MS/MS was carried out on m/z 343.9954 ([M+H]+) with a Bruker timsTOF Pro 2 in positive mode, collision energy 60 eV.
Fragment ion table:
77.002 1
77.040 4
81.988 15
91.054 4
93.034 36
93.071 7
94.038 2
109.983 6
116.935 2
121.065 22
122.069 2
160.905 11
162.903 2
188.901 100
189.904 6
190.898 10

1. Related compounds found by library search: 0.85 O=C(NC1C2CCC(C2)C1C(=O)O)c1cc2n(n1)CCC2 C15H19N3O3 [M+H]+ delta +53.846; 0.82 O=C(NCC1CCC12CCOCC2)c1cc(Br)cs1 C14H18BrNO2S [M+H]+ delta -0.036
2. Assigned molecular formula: C13H14BrNO3S
3. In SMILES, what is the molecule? Brc1ccsc1C(=O)NC1C2CCC(C2)C1C(=O)O
